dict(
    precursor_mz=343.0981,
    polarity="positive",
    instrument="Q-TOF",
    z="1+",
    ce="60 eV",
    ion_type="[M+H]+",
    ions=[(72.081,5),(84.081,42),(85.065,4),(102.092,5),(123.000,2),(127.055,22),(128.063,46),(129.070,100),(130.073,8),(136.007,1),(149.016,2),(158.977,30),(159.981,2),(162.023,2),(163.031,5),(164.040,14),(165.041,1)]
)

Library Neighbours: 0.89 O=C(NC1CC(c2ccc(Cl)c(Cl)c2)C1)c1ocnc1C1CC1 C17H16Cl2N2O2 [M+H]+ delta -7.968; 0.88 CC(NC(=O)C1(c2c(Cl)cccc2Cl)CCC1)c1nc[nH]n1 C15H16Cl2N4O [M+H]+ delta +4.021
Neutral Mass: 342.0902
Formula: C16H20Cl2N2O2
Fragments: 129.070 C10H9+; 128.063 C10H8+; 84.081 C5H10N+
Smiles: CC1OCCC1NC(=O)NC1CC(c2ccc(Cl)c(Cl)c2)C1
